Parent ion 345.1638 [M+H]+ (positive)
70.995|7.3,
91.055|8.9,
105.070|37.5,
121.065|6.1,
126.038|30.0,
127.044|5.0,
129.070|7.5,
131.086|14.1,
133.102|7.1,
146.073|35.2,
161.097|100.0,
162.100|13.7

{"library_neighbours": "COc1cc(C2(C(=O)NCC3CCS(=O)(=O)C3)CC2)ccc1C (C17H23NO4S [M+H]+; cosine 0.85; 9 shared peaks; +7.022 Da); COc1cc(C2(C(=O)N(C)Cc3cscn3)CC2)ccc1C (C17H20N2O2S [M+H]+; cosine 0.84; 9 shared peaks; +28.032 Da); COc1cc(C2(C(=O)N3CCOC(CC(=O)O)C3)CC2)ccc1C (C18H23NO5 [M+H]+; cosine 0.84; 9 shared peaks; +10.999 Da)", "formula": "C19H24N2O2S", "fragments": "161.097 C11H13O+; 146.073 C10H10O+; 105.070 C8H9+", "smiles": "O=C(N(C)Cc1csc(CC)n1)C1(c2ccc(C)c(OC)c2)CC1", "name": "N-[(2-ethyl-1,3-thiazol-4-yl)methyl]-1-(3-methoxy-4-methylphenyl)-N-methylcyclopropane-1-carboxamide", "instrument": "Bruker timsTOF Pro 2", "collision_energy": "40 eV", "ccs": "185.3"}
